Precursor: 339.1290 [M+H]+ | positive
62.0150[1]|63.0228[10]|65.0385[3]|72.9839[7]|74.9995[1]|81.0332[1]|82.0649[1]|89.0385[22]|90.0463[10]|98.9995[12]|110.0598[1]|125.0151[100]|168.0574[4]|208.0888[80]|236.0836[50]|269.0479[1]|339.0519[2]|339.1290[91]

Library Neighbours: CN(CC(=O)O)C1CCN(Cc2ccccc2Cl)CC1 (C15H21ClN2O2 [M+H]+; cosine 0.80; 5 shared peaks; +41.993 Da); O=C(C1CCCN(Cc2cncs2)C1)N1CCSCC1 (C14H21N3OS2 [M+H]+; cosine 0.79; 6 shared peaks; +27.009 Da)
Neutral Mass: 338.1220
Formula: C17H23ClN2OS
Fragments: 236.0836 C13H15ClNO+, 208.0888 C12H15ClN+, 168.0574 C9H11ClN+, 125.0151 C7H6Cl+, 90.0463 C7H6+, 89.0385 C7H5+, 63.0228 C5H3+
Diagnostic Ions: 125.0151 = chlorobenzyl
Groups: amide; tertiary amine; thioether; benzene ring; piperidine; aryl chloride
Smiles: O=C(C1CCCN(Cc2ccccc2Cl)C1)N1CCSCC1
Instrument: Orbitrap ID-X, MSn scans merged into one pseudo-MS2
Collision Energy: merged NCE 20/40/45/60
